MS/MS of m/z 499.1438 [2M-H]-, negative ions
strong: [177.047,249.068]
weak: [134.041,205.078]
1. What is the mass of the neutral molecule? 250.0754
2. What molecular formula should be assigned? C12H11FN2O3
3. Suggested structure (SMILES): O=C(O)CCNC(=O)c1cc2c(F)cccc2[nH]1
4. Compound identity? 3-[(4-fluoro-1H-indol-2-yl)formamido]propanoic acid
5. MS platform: Bruker timsTOF Pro 2
6. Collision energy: 40 eV
7. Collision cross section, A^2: 204.1
